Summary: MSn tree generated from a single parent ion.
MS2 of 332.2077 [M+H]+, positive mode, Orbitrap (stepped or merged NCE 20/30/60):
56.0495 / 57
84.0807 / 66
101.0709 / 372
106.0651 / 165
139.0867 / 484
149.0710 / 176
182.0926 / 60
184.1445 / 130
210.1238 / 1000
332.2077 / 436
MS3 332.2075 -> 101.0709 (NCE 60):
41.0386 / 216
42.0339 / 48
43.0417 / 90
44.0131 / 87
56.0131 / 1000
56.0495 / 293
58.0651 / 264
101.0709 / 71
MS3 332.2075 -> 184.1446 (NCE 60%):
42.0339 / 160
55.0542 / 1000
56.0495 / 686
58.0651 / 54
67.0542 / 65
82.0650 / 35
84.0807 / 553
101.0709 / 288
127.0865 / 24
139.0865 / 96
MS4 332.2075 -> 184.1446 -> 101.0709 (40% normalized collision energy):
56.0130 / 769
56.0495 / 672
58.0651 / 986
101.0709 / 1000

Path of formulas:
C17H26N5O2+ -(C13H17N3O)-> C4H9N2O+
C17H26N5O2+ -(C8H8N2O)-> C9H18N3O+ -(C5H9N)-> C4H9N2O+
1. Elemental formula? C17H25N5O2
2. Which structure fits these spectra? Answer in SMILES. n1cccc(CNC(=O)N2CCC(N3CCCNC3=O)CC2)c1C
